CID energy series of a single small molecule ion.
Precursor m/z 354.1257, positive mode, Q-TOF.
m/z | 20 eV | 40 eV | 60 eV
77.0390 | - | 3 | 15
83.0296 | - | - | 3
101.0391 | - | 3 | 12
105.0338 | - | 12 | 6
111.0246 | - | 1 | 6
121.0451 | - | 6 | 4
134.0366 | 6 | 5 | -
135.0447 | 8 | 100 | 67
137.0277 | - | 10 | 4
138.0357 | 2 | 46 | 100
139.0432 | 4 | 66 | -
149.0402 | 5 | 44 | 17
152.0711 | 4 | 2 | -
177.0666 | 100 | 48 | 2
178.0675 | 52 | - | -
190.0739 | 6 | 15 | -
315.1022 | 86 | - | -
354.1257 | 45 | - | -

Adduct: [M+H]+
Fragments: 315.1022 C16H14FN3O3+, 190.0739 C10H10N2O2+, 178.0675 C10H9FNO+, 149.0402 C9H6FO+, 139.0432 C7H6FNO+, 138.0357 C7H5FNO+, 105.0338 C7H5O+, 101.0391 C8H5+
Formula: C19H16FN3O3
Smiles: C(Nc1cc(F)ccc1OCC#C)c1nnc(-c2ccccc2OC)o1
